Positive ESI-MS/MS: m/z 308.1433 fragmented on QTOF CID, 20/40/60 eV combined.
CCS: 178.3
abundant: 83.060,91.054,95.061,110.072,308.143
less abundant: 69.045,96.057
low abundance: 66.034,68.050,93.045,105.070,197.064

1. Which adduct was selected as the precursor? [M+H]+
2. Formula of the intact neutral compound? C15H21N3O2S
3. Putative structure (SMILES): Cn1cc(CNS(=O)(=O)c2ccccc2C(C)(C)C)cn1
